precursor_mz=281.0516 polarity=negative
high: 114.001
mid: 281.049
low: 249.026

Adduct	[M-H]-
Candidate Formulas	C11H11FN4O2S (+0.7 ppm), C19H7FN2 (-1.6 ppm), C5H14Cl2F2N6O (+5.2 ppm); 46 CHNOPSFCl formulas within 10 ppm
Formula	C11H11FN4O2S
Name	methyl 2-{[(5-amino-4H-1,2,4-triazol-3-yl)sulfanyl]methyl}-5-fluorobenzoate
Smiles	COC(=O)c1cc(F)ccc1CSc1nnc(N)[nH]1
Instrument	Bruker timsTOF Pro 2
Collision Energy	stepped 20/40/60 eV
Ccs	172.6
